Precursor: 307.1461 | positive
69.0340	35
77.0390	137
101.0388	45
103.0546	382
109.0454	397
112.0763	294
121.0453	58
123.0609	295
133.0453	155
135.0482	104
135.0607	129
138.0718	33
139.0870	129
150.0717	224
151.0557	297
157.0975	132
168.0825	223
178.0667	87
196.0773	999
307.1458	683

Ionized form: [M+H]+. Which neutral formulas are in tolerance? C16H19FN2O3 (+2.8 ppm), C13H23ClF4O (+4.8 ppm), C16H19F5 (-6.1 ppm); 34 CHNOPSFCl formulas within 10 ppm. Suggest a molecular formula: C16H19FN2O3. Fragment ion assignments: 196.0773 C10H11FNO2+; 109.0454 C7H6F+; 103.0546 C8H7+. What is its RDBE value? 8. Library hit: rac-(2R,4R)-N-[3-(2-fluorophenyl)oxetan-3-yl]-4-methyl-6-oxopiperidine-2-carboxamide. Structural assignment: C1OCC1(NC(=O)C1CC(C)CC(=O)N1)c1ccccc1F. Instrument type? Bruker timsTOF Pro 2. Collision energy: stepped 20/40/60 eV. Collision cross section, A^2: 176.4.
